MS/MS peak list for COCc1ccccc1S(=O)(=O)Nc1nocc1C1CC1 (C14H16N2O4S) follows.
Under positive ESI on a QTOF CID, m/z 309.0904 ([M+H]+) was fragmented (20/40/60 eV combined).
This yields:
91.055 (100, C7H7+), 185.027 (85, C8H9O3S+), 134.006 (38), 277.065 (37, C13H13N2O3S+), 109.011 (29, C6H5S+), 155.016 (14, C7H7O2S+), 170.027 (13, C7H8NO2S+), 108.045 (11, C6H6NO+), 125.006 (10, C6H5OS+), 90.034 (10, C6H4N+), 77.039 (8, C6H5+), 80.050 (8, C5H6N+)
